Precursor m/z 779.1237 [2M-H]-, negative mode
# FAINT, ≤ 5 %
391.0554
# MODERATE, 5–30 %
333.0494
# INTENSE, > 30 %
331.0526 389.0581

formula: C15H19ClN2O6S
precursor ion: C30H37Cl2N4O12S2-
fragments: 389.0581 C15H18ClN2O6S-, 331.0526 C13H16ClN2O4S-
smiles: CNC(=O)C1CCCN(S(=O)(=O)c2ccc(OCC(=O)O)c(Cl)c2)C1
name: 2-(2-chloro-4-{[3-(methylcarbamoyl)piperidin-1-yl]sulfonyl}phenoxy)acetic acid
instrument: Bruker timsTOF Pro 2
collision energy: 40 eV
ccs: 252.0
